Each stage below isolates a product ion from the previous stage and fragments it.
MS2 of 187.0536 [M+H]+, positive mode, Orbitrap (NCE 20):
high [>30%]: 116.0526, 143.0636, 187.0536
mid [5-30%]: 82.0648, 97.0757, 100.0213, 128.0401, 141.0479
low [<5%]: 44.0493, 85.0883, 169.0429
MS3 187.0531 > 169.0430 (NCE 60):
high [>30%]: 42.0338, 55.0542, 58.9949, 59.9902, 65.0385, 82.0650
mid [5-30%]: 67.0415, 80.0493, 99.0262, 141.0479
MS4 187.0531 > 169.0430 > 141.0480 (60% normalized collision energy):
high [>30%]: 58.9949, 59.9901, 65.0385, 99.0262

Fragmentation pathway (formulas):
C7H11N2O2S+ -(H2O)-> C7H9N2OS+ -(CO)-> C6H9N2S+
1. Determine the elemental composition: C7H10N2O2S
2. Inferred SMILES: CN(C)C(C(=O)O)c1cscn1
